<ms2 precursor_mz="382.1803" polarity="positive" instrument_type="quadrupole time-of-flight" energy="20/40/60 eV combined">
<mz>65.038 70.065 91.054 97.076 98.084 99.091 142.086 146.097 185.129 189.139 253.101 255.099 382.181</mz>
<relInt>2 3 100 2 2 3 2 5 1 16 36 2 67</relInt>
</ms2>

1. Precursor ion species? [M+H]+
2. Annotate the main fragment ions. 253.101 C12H17N2O2S+, 91.054 C7H7+, 70.065 C4H8N+
3. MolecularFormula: C18H27N3O4S
4. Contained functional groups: amide, tertiary amine, sulfonamide, benzene ring, piperazine, morpholine
5. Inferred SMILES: O=C(CCN1CCN(S(=O)(=O)Cc2ccccc2)CC1)N1CCOCC1
